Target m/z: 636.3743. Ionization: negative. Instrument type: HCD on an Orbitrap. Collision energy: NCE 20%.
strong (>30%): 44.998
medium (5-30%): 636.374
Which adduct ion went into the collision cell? [M+HCOO]-. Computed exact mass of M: 591.3771. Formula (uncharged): C33H53NO8. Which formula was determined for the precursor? C34H54NO10-. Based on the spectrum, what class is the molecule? Lipids and lipid-like molecules > Steroids and steroid derivatives. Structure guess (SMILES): CC1CCC2N(C1)CC1C3CC4C(CC(=O)C5CC(OC6OC(CO)C(O)C(O)C6O)CCC54C)C3CCC1C2(C)O. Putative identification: Imperialine 3-beta-D-glucoside. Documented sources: Fritillaria eduardii.
